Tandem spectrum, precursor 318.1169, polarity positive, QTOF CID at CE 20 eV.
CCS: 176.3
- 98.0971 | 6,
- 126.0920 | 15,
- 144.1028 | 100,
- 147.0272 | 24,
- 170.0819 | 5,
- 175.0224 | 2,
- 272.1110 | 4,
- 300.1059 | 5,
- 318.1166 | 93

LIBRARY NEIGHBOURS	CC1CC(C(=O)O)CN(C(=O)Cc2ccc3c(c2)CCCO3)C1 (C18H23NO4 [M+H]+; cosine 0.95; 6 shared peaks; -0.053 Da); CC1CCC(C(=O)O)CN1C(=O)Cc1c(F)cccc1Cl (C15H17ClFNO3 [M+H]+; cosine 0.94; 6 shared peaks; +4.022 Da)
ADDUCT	[M+H]+
FORMULA	C17H19NO3S
FRAGMENTS	300.1059 C17H18NO2S+; 272.1110 C16H18NOS+; 170.0819 C8H12NO3+; 147.0272 C9H7S+; 144.1028 C7H14NO2+; 126.0920 C7H12NO+; 98.0971 C6H12N+
SMILES	CC1CCC(C(=O)O)CN1C(=O)Cc1csc2ccccc12
